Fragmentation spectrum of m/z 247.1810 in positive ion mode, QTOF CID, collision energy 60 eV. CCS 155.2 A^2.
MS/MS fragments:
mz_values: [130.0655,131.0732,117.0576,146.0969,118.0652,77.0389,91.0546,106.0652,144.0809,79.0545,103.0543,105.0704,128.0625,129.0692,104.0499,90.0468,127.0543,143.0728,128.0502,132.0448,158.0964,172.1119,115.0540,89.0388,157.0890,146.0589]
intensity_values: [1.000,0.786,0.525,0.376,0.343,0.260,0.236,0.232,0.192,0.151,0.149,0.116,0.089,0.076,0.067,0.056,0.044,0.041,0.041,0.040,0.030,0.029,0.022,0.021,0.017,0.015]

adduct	[M+H]+
formula	C15H22N2O
smiles	CC(C)CN1c2ccccc2C(C(N)=O)CC1C
name	2-methyl-1-(2-methylpropyl)-1,2,3,4-tetrahydroquinoline-4-carboxamide
